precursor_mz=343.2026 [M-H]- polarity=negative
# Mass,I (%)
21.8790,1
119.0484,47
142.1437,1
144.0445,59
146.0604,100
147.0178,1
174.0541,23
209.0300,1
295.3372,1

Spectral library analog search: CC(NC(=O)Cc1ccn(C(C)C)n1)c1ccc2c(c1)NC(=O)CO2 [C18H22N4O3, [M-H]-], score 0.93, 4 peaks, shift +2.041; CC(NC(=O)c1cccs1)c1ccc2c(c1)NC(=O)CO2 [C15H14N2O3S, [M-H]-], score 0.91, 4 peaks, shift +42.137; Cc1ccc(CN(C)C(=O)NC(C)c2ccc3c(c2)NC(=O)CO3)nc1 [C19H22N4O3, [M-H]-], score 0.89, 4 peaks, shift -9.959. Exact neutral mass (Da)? 344.2100. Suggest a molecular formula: C20H28N2O3. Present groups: amide; lactam; benzene ring. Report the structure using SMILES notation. O=C1COc2ccc(C(C)NC(=O)CC3CCC(C)(C)CC3)cc2N1. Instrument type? Bruker timsTOF Pro 2. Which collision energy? 60 eV. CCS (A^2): 195.8.
